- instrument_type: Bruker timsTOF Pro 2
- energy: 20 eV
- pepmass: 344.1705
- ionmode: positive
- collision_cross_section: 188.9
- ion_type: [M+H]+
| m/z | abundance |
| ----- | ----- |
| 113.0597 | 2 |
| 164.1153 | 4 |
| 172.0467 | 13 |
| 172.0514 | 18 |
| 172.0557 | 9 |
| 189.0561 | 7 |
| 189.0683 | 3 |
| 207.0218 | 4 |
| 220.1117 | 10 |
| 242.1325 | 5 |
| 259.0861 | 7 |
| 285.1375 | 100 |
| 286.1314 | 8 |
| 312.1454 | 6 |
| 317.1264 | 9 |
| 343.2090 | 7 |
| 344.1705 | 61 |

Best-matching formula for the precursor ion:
C17H22N5O3+
Peak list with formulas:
312.1454 C16H18N5O2+, 286.1314 C14H16N5O2+, 172.0514 C9H6N3O+
Based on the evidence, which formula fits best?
C17H21N5O3
What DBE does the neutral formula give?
10
Which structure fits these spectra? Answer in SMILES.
CNC(=O)C1(COC)CCCN1C(=O)c1cnn(-c2cccnc2)c1
